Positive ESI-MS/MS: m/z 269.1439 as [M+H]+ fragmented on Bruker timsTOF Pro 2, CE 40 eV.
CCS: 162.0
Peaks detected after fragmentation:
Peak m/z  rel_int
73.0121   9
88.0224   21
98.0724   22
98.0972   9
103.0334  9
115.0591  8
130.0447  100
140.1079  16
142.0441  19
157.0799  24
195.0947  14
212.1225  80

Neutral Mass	268.1358
Precursor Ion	C12H21N4OS+
Fragments	212.1225 C10H18N3S+, 195.0947 C10H15N2S+, 142.0441 C5H8N3S+, 140.1079 C8H14NO+, 130.0447 C4H8N3S+
Formula	C12H20N4OS
Rdbe	5
Groups	lactam, aniline nitrogen
Smiles	CCc1nsc(NC2C(=O)NCC2(CC)CC)n1
Name	4,4-diethyl-3-[(3-ethyl-1,2,4-thiadiazol-5-yl)amino]pyrrolidin-2-one
